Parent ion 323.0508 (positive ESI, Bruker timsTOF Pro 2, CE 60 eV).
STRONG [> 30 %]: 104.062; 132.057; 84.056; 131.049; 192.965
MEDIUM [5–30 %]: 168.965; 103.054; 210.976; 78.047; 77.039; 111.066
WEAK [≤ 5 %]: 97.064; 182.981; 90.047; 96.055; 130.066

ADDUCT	[M+H]+
FORMULA	C13H15BrN4O
SMILES	CCc1ccc(Br)cc1C(=O)NCc1cnnn1C
NAME	5-bromo-2-ethyl-N-[(1-methyl-1H-1,2,3-triazol-5-yl)methyl]benzamide
